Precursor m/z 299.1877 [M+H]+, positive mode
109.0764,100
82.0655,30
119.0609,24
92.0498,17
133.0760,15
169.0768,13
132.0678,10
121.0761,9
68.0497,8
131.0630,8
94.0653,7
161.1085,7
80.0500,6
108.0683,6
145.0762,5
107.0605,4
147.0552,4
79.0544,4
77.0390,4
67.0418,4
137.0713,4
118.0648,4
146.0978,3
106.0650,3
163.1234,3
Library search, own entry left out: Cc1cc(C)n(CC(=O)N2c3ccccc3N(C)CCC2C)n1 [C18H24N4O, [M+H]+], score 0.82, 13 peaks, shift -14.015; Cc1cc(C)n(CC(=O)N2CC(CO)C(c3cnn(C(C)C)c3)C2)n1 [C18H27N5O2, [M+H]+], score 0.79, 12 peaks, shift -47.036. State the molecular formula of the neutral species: C17H22N4O. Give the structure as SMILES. Cc1cc(C)n(CC(=O)Nc2ccccc2N2CCCC2)n1. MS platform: Bruker timsTOF Pro 2. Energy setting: 60 eV. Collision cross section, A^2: 172.3.
